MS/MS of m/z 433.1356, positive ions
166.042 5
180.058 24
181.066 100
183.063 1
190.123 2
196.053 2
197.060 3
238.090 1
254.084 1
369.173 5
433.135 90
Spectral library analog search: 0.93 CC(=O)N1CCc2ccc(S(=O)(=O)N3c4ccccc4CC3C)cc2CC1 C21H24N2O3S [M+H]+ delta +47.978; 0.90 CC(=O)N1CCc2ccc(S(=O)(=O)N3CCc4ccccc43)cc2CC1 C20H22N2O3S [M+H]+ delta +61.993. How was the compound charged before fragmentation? [M+H]+. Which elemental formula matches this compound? C22H25ClN2O3S. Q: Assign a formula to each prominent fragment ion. 180.058 C10H11ClN+, 166.042 C9H9ClN+. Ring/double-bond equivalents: 11. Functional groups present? amide; aniline nitrogen; sulfonamide; benzene ring; aryl chloride. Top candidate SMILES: CC(=O)N1CCc2ccc(S(=O)(=O)N3CC(C)(C)c4c(Cl)cccc43)cc2CC1. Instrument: Bruker timsTOF Pro 2. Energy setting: 20 eV. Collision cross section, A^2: 189.2.
